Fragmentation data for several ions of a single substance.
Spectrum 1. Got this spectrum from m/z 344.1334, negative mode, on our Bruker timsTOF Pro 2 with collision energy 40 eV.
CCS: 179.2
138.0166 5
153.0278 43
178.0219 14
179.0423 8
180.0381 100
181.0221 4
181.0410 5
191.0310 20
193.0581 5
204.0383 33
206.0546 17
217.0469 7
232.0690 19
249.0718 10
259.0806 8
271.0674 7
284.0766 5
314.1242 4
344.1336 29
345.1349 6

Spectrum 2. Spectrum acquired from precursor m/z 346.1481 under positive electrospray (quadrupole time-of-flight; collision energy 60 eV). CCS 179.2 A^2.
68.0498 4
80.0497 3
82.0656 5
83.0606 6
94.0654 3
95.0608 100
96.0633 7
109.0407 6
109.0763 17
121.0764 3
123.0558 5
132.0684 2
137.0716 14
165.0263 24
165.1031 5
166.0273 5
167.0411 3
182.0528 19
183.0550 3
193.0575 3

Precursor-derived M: 345.1407 from 344.1334 as [M-H]-, 345.1408 from 346.1481 as [M+H]+.
FORMULA: C17H17F2N5O
FRAGMENTS: from the [M-H]- precursor, 232.0690 C12H8F2N3-; 206.0546 C10H6F2N3-; 204.0383 C10H4F2N3-; 180.0381 C8H4F2N3-; 178.0219 C8H2F2N3-
SMILES: Cn1cc(C2OCCCC2Nc2ncnc3cc(F)c(F)cc23)cn1
